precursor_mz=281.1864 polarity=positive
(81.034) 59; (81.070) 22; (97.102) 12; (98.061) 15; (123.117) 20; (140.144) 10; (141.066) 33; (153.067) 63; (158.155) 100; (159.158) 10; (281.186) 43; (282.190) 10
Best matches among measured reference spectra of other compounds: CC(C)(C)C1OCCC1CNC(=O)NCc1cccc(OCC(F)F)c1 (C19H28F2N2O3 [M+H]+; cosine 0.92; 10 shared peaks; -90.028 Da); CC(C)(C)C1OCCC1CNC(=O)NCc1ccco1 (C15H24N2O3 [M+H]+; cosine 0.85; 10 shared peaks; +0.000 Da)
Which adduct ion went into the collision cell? [M+H]+
Formula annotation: C15H24N2O3
Which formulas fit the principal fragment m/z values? 158.155 C9H20NO+; 153.067 C7H9N2O2+; 141.066 C6H9N2O2+; 123.117 C9H15+; 98.061 C5H8NO+; 97.102 C7H13+; 81.070 C6H9+; 81.034 C5H5O+
What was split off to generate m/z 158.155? C6H5NO2
Structure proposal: CC(C)(C)C1OCCC1CNC(=O)NCc1ccoc1
Proper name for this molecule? 3-{[(2S,3R)-2-tert-butyloxolan-3-yl]methyl}-1-[(furan-3-yl)methyl]urea
Instrument: Bruker timsTOF Pro 2
Collision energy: 20/40/60 eV combined
CCS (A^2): 165.9
